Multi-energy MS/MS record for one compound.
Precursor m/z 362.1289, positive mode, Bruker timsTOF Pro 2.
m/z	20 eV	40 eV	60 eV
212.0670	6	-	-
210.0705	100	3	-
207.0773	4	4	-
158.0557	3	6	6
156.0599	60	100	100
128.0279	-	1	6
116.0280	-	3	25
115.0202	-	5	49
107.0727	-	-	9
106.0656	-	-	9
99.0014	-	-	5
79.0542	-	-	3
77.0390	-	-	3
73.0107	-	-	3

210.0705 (C9H12N3OS+) dominates at low energy and 156.0599 (C6H10N3S+) at high energy.
{"adduct": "[M+H]+", "fragments": "210.0705 C9H12N3OS+, 156.0599 C6H10N3S+, 116.0280 C3H6N3S+", "formula": "C16H19N5O3S", "smiles": "C=CCn1c(C)nnc1SCCC(=O)Nc1cccc([N+](=O)[O-])c1C"}
